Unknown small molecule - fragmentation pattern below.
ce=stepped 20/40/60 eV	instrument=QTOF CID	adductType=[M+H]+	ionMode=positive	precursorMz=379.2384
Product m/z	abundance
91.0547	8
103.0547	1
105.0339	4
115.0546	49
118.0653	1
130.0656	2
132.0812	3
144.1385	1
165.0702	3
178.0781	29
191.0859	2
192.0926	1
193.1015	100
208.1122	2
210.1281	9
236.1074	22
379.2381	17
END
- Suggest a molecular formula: C24H30N2O2
- Does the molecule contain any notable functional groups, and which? urea; benzene ring
- Candidate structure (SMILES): c1ccccc1C1Cc2ccccc2CN1C(=O)NCCC1CCOC(C)C1
- Name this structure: N-[2-(2-methyloxan-4-yl)ethyl]-3-phenyl-1,2,3,4-tetrahydroisoquinoline-2-carboxamide
